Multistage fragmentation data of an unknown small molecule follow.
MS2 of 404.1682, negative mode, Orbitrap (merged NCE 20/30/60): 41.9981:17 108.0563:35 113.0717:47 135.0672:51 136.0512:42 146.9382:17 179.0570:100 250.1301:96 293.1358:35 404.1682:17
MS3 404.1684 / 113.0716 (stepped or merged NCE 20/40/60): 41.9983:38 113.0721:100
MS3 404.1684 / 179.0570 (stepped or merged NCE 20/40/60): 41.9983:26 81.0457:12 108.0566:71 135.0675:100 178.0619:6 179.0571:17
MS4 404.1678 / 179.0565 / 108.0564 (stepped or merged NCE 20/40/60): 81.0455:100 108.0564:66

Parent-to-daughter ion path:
C17H22N7O5-, minus C12H13N5O4 gives C5H9N2O-
C17H22N7O5-, minus C10H15N3O3 gives C7H7N4O2-, minus C2HNO2 gives C5H6N3-
Adduct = [M-H]-
Formula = C17H23N7O5
Class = Carboxylic acids and derivatives / Amino acids, peptides, and analogues
Smiles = O=C1NC(C(=O)NC(Cc2cnc[nH]2)C(=O)N2CCCC2C(N)=O)CC(=O)N1C
Name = Taltirelin
